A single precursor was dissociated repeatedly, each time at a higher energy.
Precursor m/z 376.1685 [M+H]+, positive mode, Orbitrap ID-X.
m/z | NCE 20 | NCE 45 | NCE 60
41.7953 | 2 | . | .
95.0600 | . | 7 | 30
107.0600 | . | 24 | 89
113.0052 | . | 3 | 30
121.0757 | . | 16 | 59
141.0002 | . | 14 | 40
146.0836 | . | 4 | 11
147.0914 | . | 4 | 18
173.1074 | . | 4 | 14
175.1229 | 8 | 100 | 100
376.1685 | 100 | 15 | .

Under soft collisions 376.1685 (C19H26N3O3S+) leads; under hard collisions 175.1229 (C11H15N2+) leads.
1. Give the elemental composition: C19H25N3O3S
2. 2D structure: c1cccc(S(=O)(=O)NCC2CCN(c3ccccn3)CC2)c1OCC
